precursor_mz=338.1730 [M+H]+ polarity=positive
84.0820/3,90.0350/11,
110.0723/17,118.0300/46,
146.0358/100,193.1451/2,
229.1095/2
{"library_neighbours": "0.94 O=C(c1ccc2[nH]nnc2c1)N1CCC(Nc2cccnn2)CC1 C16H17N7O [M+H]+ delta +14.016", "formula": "C17H19N7O", "diagnostic_ions": "84.0820 = tetrahydropyridinium (piperidine type)", "smiles": "CN(c1cccnn1)C1CCN(C(=O)c2ccc3[nH]nnc3c2)CC1", "name": "N-[1-(1H-1,2,3-benzotriazole-5-carbonyl)piperidin-4-yl]-N-methylpyridazin-3-amine", "instrument": "Bruker timsTOF Pro 2", "collision_energy": "40 eV", "ccs": "178.1"}
